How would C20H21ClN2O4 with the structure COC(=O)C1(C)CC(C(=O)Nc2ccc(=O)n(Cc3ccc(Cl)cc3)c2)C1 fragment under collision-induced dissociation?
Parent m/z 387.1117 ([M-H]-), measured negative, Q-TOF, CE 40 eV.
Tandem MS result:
- TALL, > 30 %: 135.0201 / 262.0964
- MEDIUM, 5–30 %: 162.0432
- SHORT, ≤ 5 %: 387.1122
